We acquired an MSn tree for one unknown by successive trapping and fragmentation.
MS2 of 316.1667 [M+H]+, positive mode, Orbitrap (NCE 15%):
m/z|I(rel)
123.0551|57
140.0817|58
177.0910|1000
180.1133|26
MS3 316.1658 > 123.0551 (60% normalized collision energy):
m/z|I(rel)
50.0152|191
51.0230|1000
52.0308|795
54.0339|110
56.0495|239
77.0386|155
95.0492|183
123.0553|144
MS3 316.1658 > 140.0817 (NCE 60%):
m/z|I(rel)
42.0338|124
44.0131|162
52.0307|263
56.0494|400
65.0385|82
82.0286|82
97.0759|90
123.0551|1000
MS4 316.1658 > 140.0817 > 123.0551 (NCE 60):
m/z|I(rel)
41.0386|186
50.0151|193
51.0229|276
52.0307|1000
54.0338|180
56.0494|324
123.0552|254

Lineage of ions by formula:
C17H22N3O3+ -(C11H15NO2)-> C6H7N2O+
C17H22N3O3+ -(C11H12O2)-> C6H10N3O+ -(H3N)-> C6H7N2O+
- Which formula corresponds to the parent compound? C17H21N3O3
- Report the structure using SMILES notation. CCC(NC(=O)c1cnn(C)c1C)c1ccc2c(c1)OCCO2
